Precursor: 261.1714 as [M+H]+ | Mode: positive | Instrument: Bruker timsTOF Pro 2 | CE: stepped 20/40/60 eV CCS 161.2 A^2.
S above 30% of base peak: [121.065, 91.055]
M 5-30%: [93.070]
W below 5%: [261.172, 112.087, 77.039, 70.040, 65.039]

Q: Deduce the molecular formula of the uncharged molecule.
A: C14H20N4O
Q: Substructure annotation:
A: methoxy, secondary amine, benzene ring
Q: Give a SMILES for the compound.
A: C(C)(C)n1ncnc1CNCc1ccccc1OC
